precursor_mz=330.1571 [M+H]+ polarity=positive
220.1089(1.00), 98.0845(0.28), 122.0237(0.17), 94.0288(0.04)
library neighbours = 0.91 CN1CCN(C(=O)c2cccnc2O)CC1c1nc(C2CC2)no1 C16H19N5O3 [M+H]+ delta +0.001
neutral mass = 329.1488
candidate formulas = C16H19N5O3 (+3.1 ppm), C14H21F2N5S (+3.8 ppm), C11H25FN3O5P (-5.4 ppm); 40 CHNOPSFCl formulas within 10 ppm
formula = C16H19N5O3
precursor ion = C16H20N5O3+
groups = amide, tertiary amine, pyridine, piperazine
smiles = CN1CCN(C(=O)c2cncc(O)c2)CC1c1nc(C2CC2)no1
instrument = Bruker timsTOF Pro 2
collision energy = 20/40/60 eV combined
ccs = 202.0
